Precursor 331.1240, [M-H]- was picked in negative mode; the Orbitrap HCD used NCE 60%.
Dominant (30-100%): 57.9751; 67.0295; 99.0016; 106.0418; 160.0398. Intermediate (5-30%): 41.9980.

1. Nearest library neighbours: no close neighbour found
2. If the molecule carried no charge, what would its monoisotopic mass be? 332.1307
3. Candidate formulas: C10H19F3N4O5 (+1.6 ppm), C16H20N4O2S (+1.7 ppm), C13H18F6N2O (-3.2 ppm); 28 CHNOPSFCl formulas within 5 ppm
4. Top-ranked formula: C16H20N4O2S
5. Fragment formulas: 160.0398 C9H6NO2-, 99.0016 C3H3N2S-, 67.0295 C3H3N2-, 41.9980 CNO-
6. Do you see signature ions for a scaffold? 41.9980 = cyanate
7. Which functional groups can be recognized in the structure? amide; benzene ring
8. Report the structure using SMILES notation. CC(C)Oc1ccc(C(=O)NC2CN(c3nnc(C)s3)C2)cc1
